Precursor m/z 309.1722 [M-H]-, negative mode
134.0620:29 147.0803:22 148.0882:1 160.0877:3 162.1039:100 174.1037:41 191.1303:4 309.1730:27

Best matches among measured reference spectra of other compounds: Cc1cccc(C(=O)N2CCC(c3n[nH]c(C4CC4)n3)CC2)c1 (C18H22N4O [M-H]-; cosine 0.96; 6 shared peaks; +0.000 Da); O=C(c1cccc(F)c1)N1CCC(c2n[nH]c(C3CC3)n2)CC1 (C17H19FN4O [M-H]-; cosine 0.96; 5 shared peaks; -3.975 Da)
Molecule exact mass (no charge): 310.1794
State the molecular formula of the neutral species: C18H22N4O
Unsaturation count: 10
List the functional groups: amide; benzene ring; piperidine
What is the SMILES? Cc1ccccc1C(=O)N1CCC(c2n[nH]c(C3CC3)n2)CC1
Which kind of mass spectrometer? Bruker timsTOF Pro 2
Collision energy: 40 eV
CCS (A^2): 184.6
